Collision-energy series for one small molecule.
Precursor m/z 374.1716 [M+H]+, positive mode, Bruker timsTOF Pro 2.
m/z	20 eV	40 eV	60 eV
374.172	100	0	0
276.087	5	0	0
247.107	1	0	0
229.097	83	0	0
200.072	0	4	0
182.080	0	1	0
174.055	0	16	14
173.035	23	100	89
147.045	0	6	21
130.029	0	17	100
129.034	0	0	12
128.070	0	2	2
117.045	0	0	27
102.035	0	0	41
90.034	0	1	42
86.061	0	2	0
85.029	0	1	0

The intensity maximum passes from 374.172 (C19H24N3O5+) at low energy to 130.029 (C8H4NO+) at high energy.
{"formula": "C19H23N3O5", "name": "2-{4-[2-(3-tert-butyl-1,2,4-oxadiazol-5-yl)benzoyl]morpholin-2-yl}acetic acid", "smiles": "c1(-c2nc(C(C)(C)C)no2)ccccc1C(=O)N1CCOC(CC(=O)O)C1"}
